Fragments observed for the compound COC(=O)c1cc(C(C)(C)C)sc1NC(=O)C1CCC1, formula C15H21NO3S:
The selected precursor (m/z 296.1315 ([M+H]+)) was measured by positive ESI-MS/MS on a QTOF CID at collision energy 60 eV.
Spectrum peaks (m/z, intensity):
mass: 139.046 182.064 124.023 121.088 106.066 98.006 230.063 105.070 97.010 120.081 114.037 93.071 77.039 70.995
intensity: 100 86 42 15 10 9 8 7 7 6 6 5 5 5
label: - [C9H12NOS+] - - - - [C13H12NOS+] - [C5H5S+] - [C5H8NS+] - - -
Ion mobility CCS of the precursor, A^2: 266.4
